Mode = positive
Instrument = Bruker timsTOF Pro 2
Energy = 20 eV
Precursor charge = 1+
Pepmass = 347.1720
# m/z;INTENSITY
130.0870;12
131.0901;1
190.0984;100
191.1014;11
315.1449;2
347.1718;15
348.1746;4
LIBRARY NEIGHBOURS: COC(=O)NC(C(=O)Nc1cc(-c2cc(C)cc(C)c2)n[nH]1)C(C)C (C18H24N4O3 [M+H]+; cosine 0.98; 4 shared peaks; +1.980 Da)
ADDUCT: [M+H]+
FORMULA: C17H22N4O4
SMILES: COC(=O)NC(C(=O)Nc1cc(-c2ccccc2OC)n[nH]1)C(C)C
